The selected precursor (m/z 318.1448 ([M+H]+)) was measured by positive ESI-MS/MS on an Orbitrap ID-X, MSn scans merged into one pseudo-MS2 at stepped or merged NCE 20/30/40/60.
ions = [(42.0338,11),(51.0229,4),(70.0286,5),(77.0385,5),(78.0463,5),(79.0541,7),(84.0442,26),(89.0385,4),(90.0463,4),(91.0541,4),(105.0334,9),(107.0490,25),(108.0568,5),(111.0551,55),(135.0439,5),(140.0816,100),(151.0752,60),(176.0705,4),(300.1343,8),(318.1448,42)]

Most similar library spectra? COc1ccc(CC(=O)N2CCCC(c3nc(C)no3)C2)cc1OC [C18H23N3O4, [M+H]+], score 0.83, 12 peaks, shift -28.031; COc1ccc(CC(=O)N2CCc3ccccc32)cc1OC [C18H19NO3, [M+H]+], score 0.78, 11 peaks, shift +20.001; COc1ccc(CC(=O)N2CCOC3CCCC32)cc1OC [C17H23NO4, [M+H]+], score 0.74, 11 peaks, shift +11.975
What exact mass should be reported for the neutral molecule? 317.1376
Which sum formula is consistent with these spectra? C16H19N3O4
Any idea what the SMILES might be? COc1ccc(CC(=O)NCc2nc(=O)cc(C)[nH]2)cc1OC
